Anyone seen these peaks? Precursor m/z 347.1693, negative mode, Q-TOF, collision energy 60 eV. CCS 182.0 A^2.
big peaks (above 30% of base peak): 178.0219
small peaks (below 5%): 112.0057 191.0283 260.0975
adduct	[M-H]-
candidate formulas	C20H26ClFN2 (-0.8 ppm), C18H22F2N4O (+1.2 ppm), C8H23F3N10S (-4.1 ppm), C18H25FN4S (-5.2 ppm), C18H27F3OS (+8.9 ppm); 46 CHNOPSFCl formulas within 10 ppm
formula	C18H22F2N4O
fragments	178.0219 C8H2F2N3-
smiles	Fc1cc2ncnc(NCC3(N4CCOCC4)CCCC3)c2cc1F
